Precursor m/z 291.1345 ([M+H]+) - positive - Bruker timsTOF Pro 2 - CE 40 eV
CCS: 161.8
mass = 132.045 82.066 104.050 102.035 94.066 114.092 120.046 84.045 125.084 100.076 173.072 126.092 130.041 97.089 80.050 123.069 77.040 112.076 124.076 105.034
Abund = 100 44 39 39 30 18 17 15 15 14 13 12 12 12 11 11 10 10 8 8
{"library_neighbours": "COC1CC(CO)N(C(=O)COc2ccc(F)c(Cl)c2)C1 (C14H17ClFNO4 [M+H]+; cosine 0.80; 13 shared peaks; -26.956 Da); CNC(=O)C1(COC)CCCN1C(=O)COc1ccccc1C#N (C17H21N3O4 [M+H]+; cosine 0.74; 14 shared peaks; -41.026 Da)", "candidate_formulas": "C15H24ClFS (+0.3 ppm), C10H21F3N2O2S (-1.2 ppm), C15H18N2O4 (+2.0 ppm); 28 CHNOPSFCl formulas within 10 ppm", "formula": "C15H18N2O4", "precursor_ion": "C15H19N2O4+", "fragments": "132.045 C8H6NO+; 104.050 C7H6N+; 102.035 C7H4N+; 94.066 C6H8N+; 82.066 C5H8N+", "smiles": "COC1CC(CO)N(C(=O)COc2ccccc2C#N)C1"}
